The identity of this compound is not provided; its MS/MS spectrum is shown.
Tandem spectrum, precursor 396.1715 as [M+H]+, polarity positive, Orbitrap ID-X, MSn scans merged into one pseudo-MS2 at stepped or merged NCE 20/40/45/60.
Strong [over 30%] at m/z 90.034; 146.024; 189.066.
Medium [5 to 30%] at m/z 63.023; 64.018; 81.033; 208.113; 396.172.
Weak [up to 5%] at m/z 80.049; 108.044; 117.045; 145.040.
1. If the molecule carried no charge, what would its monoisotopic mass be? 395.1645
2. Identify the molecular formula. C22H22FN3O3
3. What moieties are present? ketone, tertiary amine, benzene ring, piperidine, pyrimidine, aryl fluoride
4. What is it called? Ketanserin
5. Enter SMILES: O=C(c1ccc(F)cc1)C1CCN(CCn2c(=O)[nH]c3ccccc3c2=O)CC1
